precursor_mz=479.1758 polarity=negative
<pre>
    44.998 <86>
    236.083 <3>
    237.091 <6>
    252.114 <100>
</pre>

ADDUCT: [M+HCOO]-
FORMULA: C24H26N4O2S
FRAGMENTS: 252.114 C15H14N3O-
RDBE: 14
SMILES: CC(C)c1ccc(-c2cc3c(=O)n(CCC(=O)NCCc4cccs4)ccn3n2)cc1
INSTRUMENT: Orbitrap ID-X
COLLISION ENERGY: NCE 60
